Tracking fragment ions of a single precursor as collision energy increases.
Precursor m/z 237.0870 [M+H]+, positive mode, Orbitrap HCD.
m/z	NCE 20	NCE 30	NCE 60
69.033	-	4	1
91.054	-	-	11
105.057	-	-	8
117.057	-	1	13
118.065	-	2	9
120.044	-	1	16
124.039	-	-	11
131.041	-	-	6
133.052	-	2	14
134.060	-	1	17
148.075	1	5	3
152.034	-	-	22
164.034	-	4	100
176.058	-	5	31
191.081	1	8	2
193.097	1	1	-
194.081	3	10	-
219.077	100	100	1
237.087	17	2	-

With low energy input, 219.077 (C11H11N2O3+) is the prominent product ion; with high energy input, 164.034 (C8H6NO3+) is.
Formula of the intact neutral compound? C11H12N2O4. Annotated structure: COc1ccc(C(=O)O)cc1N1CCNC1=O.
